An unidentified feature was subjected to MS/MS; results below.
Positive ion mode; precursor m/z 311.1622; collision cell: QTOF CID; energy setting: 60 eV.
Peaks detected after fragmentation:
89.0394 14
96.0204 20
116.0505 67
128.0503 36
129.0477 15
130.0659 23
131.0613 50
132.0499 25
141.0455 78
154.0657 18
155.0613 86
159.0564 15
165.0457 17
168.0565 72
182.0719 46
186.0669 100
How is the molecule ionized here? [M+H]+
Determine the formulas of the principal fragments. 186.0669 C10H8N3O+, 168.0565 C10H6N3+, 141.0455 C9H5N2+, 128.0503 C9H6N+, 96.0204 C3H2N3O+
Which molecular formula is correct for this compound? C16H18N6O
Total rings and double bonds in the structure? 11
Canonical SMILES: CC(C)(C)n1cnc(C(=O)Nc2ccccc2-c2cc[nH]n2)n1
